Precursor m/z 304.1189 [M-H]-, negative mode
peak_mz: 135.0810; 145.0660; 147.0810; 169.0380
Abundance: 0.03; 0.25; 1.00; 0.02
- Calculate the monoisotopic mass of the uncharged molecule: 305.1263
- What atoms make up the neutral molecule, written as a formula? C16H19NO5
- Annotated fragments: 147.0810 C10H11O-; 145.0660 C10H9O-; 135.0810 C9H11O-
- Best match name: 4-(5,6-dimethyl-2,3-dihydro-1-benzofuran-2-carbonyl)morpholine-3-carboxylic acid
- Compound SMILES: Cc1cc2c(cc1C)OC(C(=O)N1CCOCC1C(=O)O)C2
- Instrument: Bruker timsTOF Pro 2
- Collision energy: 60 eV
- Collision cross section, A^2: 181.5
